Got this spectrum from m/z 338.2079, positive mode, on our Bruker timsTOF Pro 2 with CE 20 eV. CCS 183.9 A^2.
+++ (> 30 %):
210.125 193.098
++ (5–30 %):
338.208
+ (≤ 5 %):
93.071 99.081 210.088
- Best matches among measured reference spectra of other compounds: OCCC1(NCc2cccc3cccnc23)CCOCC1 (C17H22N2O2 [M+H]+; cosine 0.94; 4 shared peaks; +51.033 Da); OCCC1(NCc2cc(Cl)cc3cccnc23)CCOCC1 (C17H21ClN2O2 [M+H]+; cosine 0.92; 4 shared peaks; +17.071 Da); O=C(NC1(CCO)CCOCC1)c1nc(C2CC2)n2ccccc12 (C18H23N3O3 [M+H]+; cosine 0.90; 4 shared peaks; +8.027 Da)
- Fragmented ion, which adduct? [M+H]+
- Possible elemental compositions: C17H27N3O4 (+1.4 ppm), C14H28FN3O5 (-2.0 ppm), C17H30ClF2NO (+6.6 ppm), C17H27F4NO (-6.7 ppm), C16H30F2NO2P (+7.1 ppm); 25 CHNOPSFCl formulas within 10 ppm
- Write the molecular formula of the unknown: C17H27N3O4
- Assign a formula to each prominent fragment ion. 210.125 C10H16N3O2+; 193.098 C10H13N2O2+
- Groups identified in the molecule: amide; alcohol; pyrazole
- Canonical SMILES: CC1Cc2c(C(=O)NC3(CCO)CCOCC3)nn(C)c2C(C)O1
